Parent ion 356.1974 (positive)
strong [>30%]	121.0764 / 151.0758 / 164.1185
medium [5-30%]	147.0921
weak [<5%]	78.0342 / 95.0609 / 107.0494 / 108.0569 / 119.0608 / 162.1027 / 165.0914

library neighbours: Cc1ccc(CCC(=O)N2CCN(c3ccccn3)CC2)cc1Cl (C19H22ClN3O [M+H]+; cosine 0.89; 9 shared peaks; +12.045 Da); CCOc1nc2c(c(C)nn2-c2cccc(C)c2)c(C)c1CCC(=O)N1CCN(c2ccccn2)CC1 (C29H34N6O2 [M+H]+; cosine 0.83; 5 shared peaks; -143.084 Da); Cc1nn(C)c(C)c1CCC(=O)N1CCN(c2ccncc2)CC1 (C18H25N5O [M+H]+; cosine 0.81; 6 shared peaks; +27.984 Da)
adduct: [M+H]+
neutral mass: 355.1896
formula: C20H25N3O3
diagnostic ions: 107.0494 = hydroxybenzyl
smiles: COc1ccc(CCC(=O)N2CCN(c3ccccn3)CC2)cc1OC
name: 3-(3,4-dimethoxyphenyl)-1-[4-(pyridin-2-yl)piperazin-1-yl]propan-1-one
instrument: Bruker timsTOF Pro 2
collision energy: 40 eV
ccs: 174.8
